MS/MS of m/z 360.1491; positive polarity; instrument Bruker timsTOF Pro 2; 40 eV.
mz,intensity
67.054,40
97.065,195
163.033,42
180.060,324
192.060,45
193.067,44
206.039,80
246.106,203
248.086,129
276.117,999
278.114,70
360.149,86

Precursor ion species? [M+H]+
Formula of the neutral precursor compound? C17H21N5O2S
Annotation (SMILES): CCc1nc(NC(c2nc(C)no2)C2CCOCC2)c2ccsc2n1
